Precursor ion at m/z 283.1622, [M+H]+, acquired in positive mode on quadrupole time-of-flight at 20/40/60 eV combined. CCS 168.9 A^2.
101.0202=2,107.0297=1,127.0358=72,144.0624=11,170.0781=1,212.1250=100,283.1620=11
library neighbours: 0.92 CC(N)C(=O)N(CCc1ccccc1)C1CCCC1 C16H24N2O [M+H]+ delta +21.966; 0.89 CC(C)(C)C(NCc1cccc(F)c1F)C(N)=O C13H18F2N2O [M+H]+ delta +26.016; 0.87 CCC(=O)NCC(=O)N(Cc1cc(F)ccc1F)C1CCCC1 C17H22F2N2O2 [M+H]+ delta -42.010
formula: C15H20F2N2O
precursor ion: C15H21F2N2O+
smiles: CNCC(=O)N(Cc1cc(F)ccc1F)C1CCCC1
name: N-cyclopentyl-N-[(2,5-difluorophenyl)methyl]-2-(methylamino)acetamide
